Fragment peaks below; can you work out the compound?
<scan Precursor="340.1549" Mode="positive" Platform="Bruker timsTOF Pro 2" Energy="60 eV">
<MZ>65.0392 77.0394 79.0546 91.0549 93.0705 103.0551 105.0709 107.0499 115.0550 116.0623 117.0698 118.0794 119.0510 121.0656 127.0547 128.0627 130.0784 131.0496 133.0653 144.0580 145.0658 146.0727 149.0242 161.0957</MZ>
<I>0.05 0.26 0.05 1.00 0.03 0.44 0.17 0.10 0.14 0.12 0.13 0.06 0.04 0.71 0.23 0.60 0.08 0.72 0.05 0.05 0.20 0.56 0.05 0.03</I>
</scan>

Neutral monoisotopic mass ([M+H]+): 340.1549 - 1.0073 = 339.1476 Da
Accurate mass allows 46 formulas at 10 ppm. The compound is C20H21NO4 (+1.7 ppm, 11 rings plus double bonds).
Key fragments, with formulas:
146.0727 C10H10O+, loss of C10H12NO3
145.0658 C10H9O+, loss of C10H13NO3
131.0496 C9H7O+, loss of C11H15NO3
128.0627 C10H8+, loss of C10H14NO4
127.0547 C10H7+, loss of C10H15NO4
121.0656 C8H9O+, loss of C12H13NO3
103.0551 C8H7+, loss of C12H15NO4
91.0549 C7H7+, loss of C13H15NO4; benzyl/tropylium
77.0394 C6H5+, loss of C14H17NO4; phenyl
Fragments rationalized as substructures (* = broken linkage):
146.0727 *Oc1cccc(C2CC(*)C2)c1
145.0658 *Oc1cccc(C2CC(*)C2)c1
128.0627 *c1cccc(C2CC(*)C2)c1
127.0547 *c1cccc(C2CC(*)C2)c1
Taken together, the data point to 4-{methyl[(1r,3r)-3-(3-methoxyphenyl)cyclobutyl]carbamoyl}benzoic acid (C20H21NO4; COc1cccc(C2CC(N(C)C(=O)c3ccc(C(=O)O)cc3)C2)c1).
